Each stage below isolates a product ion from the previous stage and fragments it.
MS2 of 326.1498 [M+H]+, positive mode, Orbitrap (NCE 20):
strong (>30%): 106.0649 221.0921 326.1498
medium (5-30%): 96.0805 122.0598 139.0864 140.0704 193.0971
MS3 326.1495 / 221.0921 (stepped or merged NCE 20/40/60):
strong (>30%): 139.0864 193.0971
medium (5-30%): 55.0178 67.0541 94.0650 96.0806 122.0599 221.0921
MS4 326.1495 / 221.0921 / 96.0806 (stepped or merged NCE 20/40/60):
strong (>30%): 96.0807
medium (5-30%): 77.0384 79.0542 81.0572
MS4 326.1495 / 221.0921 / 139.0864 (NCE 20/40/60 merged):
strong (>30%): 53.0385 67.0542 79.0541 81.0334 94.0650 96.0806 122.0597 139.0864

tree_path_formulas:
C18H20N3O3+, minus C7H7N gives C11H13N2O3+, minus C5H3NO3 gives C6H10N+
C18H20N3O3+, minus C7H7N gives C11H13N2O3+, minus C4H2O2 gives C7H11N2O+
{"formula": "C18H19N3O3", "smiles": "O=C(Nc1onc2c1CCCC2)C1CC(=O)N(c2ccccc2)C1"}
